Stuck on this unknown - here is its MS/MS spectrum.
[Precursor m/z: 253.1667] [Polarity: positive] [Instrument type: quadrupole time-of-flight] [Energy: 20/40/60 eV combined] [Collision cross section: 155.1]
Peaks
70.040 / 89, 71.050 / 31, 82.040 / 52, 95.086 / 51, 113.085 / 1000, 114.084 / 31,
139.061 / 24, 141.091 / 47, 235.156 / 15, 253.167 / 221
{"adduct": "[M+H]+", "precursor_ion": "C12H21N4O2+", "formula": "C12H20N4O2", "groups": "amide", "smiles": "CCC1OCCCC1C(=O)N(C)Cc1nnc[nH]1"}
